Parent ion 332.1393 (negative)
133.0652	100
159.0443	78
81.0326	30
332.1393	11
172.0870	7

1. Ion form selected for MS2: [M-H]-
2. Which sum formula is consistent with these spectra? C20H19N3O2
3. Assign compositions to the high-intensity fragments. 133.0652 C9H9O-, 81.0326 C3H3N3-
4. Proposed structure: C1CC(C(=O)Nc2cnn(Cc3ccccc3)c2)c2ccccc2O1
5. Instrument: Orbitrap ID-X
6. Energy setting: NCE 30
